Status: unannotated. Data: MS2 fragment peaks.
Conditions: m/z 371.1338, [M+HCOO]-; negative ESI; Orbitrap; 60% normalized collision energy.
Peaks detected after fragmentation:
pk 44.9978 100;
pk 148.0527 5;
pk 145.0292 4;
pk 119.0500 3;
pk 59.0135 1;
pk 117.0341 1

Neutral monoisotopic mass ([M+HCOO]-): 371.1338 - 44.9982 = 326.1356 Da
Q: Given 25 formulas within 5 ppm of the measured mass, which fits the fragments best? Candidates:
C13H14N10O +1.2 ppm, 100%
C13H22N6S2 +2.6 ppm, 100%
C16H22O7 -2.9 ppm, 100%
C18H16F2N4 +4.0 ppm, 100%
Fragment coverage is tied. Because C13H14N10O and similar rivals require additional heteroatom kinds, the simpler C16H22O7 is chosen (-2.9 ppm; RDBE 6).
Annotated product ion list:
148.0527 C9H8O2-, loss of C8H15O7
145.0292 C9H5O2-, loss of C8H18O7
119.0500 C8H7O-, loss of C9H16O8
44.9978 CHO2-, loss of C16H22O7
Fragment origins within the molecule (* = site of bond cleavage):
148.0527 *Oc1ccc(CC=C)cc1O*
145.0292 *Oc1ccc(CC=C)cc1O*
119.0500 *Cc1ccc(*)c(OC)c1
Pathway/superclass/class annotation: Shikimates and Phenylpropanoids; Phenylpropanoids (C6-C3); Cinnamic acids and derivatives
Known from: Sedum sarmentosum, Salvia officinalis and 9 more
On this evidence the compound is Eugenyl glucoside (C16H22O7), SMILES C=CCc1ccc(OC2OC(CO)C(O)C(O)C2O)c(OC)c1.
